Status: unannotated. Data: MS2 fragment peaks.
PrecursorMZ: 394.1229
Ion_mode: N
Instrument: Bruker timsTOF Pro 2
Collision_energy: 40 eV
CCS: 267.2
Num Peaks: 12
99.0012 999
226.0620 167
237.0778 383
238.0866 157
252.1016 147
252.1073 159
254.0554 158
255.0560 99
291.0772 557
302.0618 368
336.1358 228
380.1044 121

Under [M-H]-, neutral M equals 394.1229 + 1.0073 = 395.1302 Da.
Taking C21H21N3O3S from the 141 candidates at 10 ppm (-0.5 ppm error, RDBE 13).
Reading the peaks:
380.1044 C20H18N3O3S-, loss of CH2
252.1016 C16H14NO2-, loss of C5H6N2OS
238.0866 C15H12NO2-, loss of C6H8N2OS
99.0012 C3H3N2S-, loss of C18H17NO3
Fragment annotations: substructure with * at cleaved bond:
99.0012 *Nc1nccs1
So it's c1c(OC)c(OC)cc2c1C(c1ccccc1)N(C(=O)Nc1nccs1)CC2, which fits C21H21N3O3S.
